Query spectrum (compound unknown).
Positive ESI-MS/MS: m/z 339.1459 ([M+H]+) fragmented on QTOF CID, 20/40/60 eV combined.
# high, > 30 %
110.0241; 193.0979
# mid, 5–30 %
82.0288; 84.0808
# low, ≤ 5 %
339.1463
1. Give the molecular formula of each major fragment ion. 193.0979 C10H13N2O2+, 110.0241 C5H4NO2+, 84.0808 C5H10N+, 82.0288 C4H4NO+
2. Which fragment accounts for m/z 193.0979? C10H13N2O2+
3. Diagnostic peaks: 84.0808 = tetrahydropyridinium (piperidine type)
4. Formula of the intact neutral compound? C18H18N4O3
5. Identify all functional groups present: amide, benzene ring, piperidine
6. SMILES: Cc1cc(C(=O)N2CCCCC2c2nc(-c3ccccc3)no2)on1
7. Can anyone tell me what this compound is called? 1-(3-methyl-1,2-oxazole-5-carbonyl)-2-(3-phenyl-1,2,4-oxadiazol-5-yl)piperidine
